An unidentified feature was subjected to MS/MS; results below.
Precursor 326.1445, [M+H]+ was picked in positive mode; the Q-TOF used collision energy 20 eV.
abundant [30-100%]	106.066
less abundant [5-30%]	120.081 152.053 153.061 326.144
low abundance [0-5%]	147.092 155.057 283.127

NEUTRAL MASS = 325.1361
FRAGMENTS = 153.061 C8H11NS+; 152.053 C8H10NS+; 106.066 C7H8N+
FORMULA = C17H19N5S
SMILES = Cc1ccc(-n2nnnc2SCCCc2ccncc2)cc1C
NAME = 4-(3-{[1-(3,4-dimethylphenyl)-1H-1,2,3,4-tetrazol-5-yl]sulfanyl}propyl)pyridine
